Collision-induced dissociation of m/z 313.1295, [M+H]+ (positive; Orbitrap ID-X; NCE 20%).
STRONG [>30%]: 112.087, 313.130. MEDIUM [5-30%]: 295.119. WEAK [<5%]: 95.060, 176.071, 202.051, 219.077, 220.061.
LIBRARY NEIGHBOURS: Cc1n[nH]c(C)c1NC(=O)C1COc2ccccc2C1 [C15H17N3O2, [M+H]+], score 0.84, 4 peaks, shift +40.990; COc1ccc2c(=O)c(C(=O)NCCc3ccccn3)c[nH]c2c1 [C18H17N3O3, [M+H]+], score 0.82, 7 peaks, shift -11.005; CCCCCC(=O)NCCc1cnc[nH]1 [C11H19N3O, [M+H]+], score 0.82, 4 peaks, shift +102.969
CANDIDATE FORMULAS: C16H16N4O3 (-0.1 ppm), C8H17F5N4O3 (+0.5 ppm), C13H20ClF3N2O (+1.9 ppm), C10H17N8O2P (+3.3 ppm), C15H20O7 (+4.2 ppm); 22 CHNOPSFCl formulas within 5 ppm
FORMULA: C16H16N4O3
SMILES: COc1ccc2c(=O)c(C(=O)NCCc3cnc[nH]3)c[nH]c2c1
